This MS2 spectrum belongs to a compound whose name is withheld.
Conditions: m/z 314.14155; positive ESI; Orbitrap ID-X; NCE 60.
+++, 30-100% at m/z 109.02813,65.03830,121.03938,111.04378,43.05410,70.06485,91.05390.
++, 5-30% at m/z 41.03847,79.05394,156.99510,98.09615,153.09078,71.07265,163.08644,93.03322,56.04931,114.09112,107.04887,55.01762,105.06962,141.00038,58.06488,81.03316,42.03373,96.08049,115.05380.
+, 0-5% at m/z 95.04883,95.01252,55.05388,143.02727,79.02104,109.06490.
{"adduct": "[M+H]+", "neutral_mass": "313.1348", "precursor_ion": "C15H24NO4S+", "fragments": "91.05390 C7H7+, 70.06485 C4H8N+, 65.03830 C5H5+, 43.05410 C3H7+, 41.03847 C3H5+", "formula": "C15H23NO4S", "rdbe": "5", "groups": "sulfonamide, benzene ring, morpholine", "name": "2,6-dimethyl-4-[(4-propoxyphenyl)sulfonyl]morpholine", "smiles": "CCCOc1ccc(S(=O)(=O)N2CC(C)OC(C)C2)cc1"}
